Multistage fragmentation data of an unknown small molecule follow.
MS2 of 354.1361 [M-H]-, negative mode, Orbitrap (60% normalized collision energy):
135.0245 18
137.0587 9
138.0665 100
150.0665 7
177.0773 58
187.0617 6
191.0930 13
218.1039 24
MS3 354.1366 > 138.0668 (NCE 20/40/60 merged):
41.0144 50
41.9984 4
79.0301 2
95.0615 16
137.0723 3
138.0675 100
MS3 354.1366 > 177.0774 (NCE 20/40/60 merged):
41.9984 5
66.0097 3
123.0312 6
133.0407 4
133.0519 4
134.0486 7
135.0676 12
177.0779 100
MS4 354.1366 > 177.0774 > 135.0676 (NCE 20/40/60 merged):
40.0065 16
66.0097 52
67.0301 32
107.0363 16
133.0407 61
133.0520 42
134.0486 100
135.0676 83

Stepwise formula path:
C18H17FN5O2- -(C12H9FN2O)-> C6H8N3O-
1. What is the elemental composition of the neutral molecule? C18H18FN5O2
2. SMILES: Cc1cc(NC(=O)Cc2ccc(F)cc2)n(-c2nc(=O)c(C)c(C)[nH]2)n1
